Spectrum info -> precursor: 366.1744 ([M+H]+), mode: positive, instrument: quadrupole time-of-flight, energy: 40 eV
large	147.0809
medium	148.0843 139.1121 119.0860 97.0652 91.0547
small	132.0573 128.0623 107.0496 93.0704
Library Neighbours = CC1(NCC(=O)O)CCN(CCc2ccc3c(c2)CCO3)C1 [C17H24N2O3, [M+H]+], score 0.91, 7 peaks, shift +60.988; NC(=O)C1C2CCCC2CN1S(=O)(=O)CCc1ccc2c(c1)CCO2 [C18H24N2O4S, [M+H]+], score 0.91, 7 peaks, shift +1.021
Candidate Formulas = C9H23ClF3N9O (+1.4 ppm), C19H27NO4S (+2.9 ppm), C10H24N9O4P (-4.8 ppm), C11H26ClF2N5O4 (+8.2 ppm); 56 CHNOPSFCl formulas within 10 ppm
Formula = C19H27NO4S
Fragments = 147.0809 C10H11O+, 139.1121 C9H15O+, 119.0860 C9H11+, 97.0652 C6H9O+, 91.0547 C7H7+
Groups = sulfonamide; benzene ring
Smiles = CC1(C)CN(S(=O)(=O)CCc2ccc3c(c2)CCO3)C1C1CCCO1
